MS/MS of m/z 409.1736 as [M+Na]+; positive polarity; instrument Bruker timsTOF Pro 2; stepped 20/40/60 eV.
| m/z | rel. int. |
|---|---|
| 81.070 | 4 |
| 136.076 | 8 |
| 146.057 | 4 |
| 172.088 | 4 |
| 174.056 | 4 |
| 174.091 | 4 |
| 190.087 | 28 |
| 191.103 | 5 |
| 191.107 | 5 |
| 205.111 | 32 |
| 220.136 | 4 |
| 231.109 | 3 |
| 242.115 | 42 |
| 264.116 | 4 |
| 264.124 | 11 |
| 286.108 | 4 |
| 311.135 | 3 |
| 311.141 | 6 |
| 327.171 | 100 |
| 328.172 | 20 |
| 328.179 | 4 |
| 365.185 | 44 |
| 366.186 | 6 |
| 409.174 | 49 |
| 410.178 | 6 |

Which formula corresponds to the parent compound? C21H26N2O5
Identify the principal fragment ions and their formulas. 365.185 C20H26N2NaO3+; 327.171 C19H23N2O3+; 242.115 C13H17NNaO2+
Sum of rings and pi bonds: 10
Output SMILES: COc1cc2c(cc1OC)C(CC(=O)O)N(Cc1noc3c1CCCC3)CC2
